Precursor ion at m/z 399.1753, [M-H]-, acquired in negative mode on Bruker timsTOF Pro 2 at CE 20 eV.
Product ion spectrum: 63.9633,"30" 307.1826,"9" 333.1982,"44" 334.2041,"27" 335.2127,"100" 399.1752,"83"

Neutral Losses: O2S (sulfur dioxide) to 335.2127
Formula: C22H28N2O3S
Groups: amide; aniline nitrogen; sulfonamide; benzene ring
Smiles: CC(C)c1ccc(C(=O)Nc2ccc(N3CCCS3(=O)=O)cc2)c(C(C)C)c1
